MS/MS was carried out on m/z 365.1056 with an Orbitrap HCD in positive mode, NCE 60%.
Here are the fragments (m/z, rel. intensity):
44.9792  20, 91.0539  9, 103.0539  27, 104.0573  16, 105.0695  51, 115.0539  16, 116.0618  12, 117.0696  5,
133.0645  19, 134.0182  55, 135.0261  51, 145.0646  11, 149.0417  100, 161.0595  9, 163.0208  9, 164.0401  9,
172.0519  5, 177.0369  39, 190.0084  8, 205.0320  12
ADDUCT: [M+H]+
NEUTRAL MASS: 364.0994
PRECURSOR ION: C19H17N4O2S+
FRAGMENTS: 177.0369 C10H9OS+, 149.0417 C9H9S+, 133.0645 C9H9O+, 103.0539 C8H7+, 44.9792 CHS+
FORMULA: C19H16N4O2S
RDBE: 14
GROUPS: thioether; benzene ring
SMILES: Cc1ccc(-n2nnnc2SCc2cc(=O)oc3cc(C)ccc23)cc1
